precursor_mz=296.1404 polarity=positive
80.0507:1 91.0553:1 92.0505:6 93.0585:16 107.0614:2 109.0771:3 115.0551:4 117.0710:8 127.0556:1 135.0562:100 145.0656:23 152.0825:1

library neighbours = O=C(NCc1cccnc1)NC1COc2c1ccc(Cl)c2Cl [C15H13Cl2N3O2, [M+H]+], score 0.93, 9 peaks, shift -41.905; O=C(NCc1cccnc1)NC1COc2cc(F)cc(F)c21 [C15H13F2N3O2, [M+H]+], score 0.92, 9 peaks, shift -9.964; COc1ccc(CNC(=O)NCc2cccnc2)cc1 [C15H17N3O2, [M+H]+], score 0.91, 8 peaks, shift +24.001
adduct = [M+H]+
formula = C17H17N3O2
name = 3-[1-(1-benzofuran-2-yl)ethyl]-1-[(pyridin-3-yl)methyl]urea
smiles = c1(C(C)NC(=O)NCc2cccnc2)cc2ccccc2o1
instrument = Bruker timsTOF Pro 2
collision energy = 40 eV
ccs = 162.3
